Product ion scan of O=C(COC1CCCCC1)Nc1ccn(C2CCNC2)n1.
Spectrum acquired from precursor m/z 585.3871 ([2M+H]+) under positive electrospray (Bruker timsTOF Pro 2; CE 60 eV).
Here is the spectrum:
mz,intensity
70.0656,17
83.0868,9
142.0598,19
163.0985,5
211.1177,100
211.1224,29
293.1982,42
